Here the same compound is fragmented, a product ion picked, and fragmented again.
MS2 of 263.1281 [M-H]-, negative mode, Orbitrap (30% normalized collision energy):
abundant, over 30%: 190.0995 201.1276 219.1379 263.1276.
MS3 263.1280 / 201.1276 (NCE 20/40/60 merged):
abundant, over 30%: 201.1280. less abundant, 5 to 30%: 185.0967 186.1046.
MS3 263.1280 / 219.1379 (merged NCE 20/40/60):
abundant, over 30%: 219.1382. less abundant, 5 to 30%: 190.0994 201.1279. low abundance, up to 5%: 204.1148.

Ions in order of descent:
C15H19O4-, minus CH2O3 gives C14H17O-
C15H19O4-, minus CO2 gives C14H19O2-
{"formula": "C15H20O4", "smiles": "C=C1C(=O)OC2C1C(O)CC1(C)C(O)CC=C(C)C21"}
